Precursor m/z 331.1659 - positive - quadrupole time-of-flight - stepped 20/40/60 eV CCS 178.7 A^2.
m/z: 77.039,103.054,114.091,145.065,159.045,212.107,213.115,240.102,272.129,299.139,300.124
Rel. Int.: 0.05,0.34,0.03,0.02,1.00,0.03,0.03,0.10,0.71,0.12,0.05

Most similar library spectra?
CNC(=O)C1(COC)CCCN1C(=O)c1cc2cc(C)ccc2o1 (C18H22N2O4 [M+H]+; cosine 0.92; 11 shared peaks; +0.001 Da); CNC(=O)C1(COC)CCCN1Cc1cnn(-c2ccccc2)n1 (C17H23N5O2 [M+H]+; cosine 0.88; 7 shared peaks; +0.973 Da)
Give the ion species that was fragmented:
[M+H]+
What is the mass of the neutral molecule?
330.1580
Which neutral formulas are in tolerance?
C18H28ClFS (+0.6 ppm), C18H22N2O4 (+2.0 ppm), C8H21ClF2N10 (-6.4 ppm), C15H23F5O2 (-9.7 ppm); 47 CHNOPSFCl formulas within 10 ppm
So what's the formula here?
C18H22N2O4
Structure, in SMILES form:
CNC(=O)C1(COC)CCCN1C(=O)c1cc2cccc(C)c2o1
